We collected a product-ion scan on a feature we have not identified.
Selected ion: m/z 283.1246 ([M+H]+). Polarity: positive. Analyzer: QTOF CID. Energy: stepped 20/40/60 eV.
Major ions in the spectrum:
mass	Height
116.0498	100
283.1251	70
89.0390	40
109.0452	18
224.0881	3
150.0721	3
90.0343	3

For [M+H]+ the neutral molecule weighs 283.1246 - 1.0073 = 282.1173.
Of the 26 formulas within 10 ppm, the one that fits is C17H15FN2O (+1.7 ppm, RDBE 11).
Major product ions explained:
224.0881 C15H11FN+, loss of C2H5NO
116.0498 C8H6N+, loss of C9H10FNO
109.0452 C7H6F+, loss of C10H10N2O; fluorobenzyl
89.0390 C7H5+, loss of C10H11FN2O
Here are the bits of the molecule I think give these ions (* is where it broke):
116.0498 *Cc1cccc(C#N)c1
109.0452 *Cc1ccc(F)cc1
The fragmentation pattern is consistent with CN(Cc1cccc(C#N)c1)C(=O)Cc1ccc(F)cc1, formula C17H15FN2O.
